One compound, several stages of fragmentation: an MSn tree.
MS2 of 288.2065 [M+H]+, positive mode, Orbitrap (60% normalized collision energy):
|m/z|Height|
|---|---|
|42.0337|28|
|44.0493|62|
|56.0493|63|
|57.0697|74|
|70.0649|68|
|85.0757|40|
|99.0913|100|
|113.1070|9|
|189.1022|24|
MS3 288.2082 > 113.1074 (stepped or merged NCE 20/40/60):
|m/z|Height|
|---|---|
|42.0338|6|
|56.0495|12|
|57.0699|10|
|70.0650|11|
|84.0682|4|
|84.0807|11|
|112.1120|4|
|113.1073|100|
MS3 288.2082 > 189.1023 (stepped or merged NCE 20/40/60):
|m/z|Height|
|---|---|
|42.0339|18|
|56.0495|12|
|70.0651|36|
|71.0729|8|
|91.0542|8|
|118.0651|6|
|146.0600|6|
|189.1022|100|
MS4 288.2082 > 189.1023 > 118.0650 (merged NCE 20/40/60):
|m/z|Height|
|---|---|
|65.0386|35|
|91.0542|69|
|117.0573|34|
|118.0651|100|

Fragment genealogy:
C17H26N3O+ -(C11H13NO)-> C6H13N2+
C17H26N3O+ -(C6H13N)-> C11H13N2O+ -(C3H5NO)-> C8H8N+
Question: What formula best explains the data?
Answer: C17H25N3O
Question: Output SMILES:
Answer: CC(C)CN1CCN(CCOc2cccc(C#N)c2)CC1
